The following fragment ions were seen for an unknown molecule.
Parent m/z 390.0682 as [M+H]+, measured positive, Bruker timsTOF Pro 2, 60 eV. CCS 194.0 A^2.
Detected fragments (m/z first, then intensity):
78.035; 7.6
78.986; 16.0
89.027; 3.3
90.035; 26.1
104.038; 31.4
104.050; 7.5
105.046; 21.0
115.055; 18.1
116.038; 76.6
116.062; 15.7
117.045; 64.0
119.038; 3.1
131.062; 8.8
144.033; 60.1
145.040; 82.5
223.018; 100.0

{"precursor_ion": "C18H17ClN3O3S+", "fragments": "145.040 C8H5N2O+, 117.045 C7H5N2+, 116.038 C7H4N2+", "formula": "C18H16ClN3O3S", "rdbe": "12", "groups": "amide, benzene ring, pyridine, imidazole, aryl chloride", "smiles": "CS(=O)(=O)c1nc(C(=O)NC2(c3cccc(Cl)c3)CC2)c2ccccn12"}
